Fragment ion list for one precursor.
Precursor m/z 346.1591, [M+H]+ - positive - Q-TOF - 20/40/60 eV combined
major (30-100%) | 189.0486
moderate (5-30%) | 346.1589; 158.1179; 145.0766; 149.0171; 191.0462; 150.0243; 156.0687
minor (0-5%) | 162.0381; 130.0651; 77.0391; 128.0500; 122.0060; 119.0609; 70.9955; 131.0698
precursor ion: C18H24N3O2S+
fragments: 189.0486 C10H9N2S+; 162.0381 C9H8NS+; 158.1179 C8H16NO2+; 150.0243 C7H6N2S+; 149.0171 C7H5N2S+
formula: C18H23N3O2S
rdbe: 9
groups: carboxylic acid; tertiary amine; aniline nitrogen; benzene ring; piperidine; thiazole
smiles: CC1CC(C(=O)O)CC(C)N1Cc1csc(Nc2ccccc2)n1
